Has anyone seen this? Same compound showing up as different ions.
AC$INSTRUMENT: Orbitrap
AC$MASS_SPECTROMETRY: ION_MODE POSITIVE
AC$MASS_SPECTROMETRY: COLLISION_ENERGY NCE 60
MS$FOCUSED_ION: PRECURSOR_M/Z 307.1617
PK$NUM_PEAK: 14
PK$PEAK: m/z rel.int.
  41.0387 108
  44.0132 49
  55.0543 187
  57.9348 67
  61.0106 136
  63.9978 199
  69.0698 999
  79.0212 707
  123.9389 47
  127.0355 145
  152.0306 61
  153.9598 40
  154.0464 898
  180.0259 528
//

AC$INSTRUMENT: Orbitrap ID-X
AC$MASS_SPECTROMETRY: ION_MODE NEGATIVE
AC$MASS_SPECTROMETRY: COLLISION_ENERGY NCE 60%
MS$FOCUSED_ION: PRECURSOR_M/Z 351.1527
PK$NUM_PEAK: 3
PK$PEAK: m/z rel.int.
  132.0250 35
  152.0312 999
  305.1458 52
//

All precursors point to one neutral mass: 306.1544 from 307.1617 as [M+H]+, 306.1545 from 351.1527 as [M+HCOO]-.
{"formula": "C17H20F2N2O", "fragments": "from the [M+HCOO]- precursor, 305.1458 C17H19F2N2O-, 152.0312 C8H4F2N-, 132.0250 C8H3FN-", "smiles": "c12cc(F)cc(F)c1cc(C(=O)NC1CCC(C)(C)CC1)[nH]2"}
